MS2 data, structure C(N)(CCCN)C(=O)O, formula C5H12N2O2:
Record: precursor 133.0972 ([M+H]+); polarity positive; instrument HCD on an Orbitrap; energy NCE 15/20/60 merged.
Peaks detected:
idx;ProductMz;I;label
1;43.0540;23;C3H7+
2;68.0491;20;C4H6N+
3;70.0647;999;C4H8N+
4;115.0862;119;C5H11N2O+
5;116.0702;677;C5H10NO2+
6;133.0967;68;C5H13N2O2+
